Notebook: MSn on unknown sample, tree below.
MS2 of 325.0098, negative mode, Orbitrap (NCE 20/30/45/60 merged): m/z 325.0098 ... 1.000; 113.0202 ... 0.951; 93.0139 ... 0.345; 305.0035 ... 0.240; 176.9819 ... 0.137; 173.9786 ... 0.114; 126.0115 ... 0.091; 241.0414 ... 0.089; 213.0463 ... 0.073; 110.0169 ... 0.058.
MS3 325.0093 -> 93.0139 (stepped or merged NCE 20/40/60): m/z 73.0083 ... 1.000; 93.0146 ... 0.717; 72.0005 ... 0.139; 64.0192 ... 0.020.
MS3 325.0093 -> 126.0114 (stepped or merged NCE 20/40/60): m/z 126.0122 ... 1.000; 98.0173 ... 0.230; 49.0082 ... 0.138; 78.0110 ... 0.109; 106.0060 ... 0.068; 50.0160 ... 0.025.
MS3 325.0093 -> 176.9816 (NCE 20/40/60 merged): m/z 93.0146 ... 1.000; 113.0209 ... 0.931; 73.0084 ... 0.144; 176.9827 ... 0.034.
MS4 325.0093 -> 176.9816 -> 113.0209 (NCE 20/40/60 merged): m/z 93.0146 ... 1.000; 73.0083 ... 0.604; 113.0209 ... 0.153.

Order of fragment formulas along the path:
C13H7F2N2O4S- -(C7H5FN2O4S)-> C6H2F-
Q: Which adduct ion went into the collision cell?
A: [M-H]-
Q: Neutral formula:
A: C13H8F2N2O4S
Q: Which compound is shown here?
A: 2,4-DIFLUORO-N-[3-(FURAN-3-YL)-1,2-OXAZOL-5-YL]BENZENE-1-SULFONAMIDE
Q: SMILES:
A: O=S(=O)(Nc1cc(-c2ccoc2)no1)c1ccc(F)cc1F
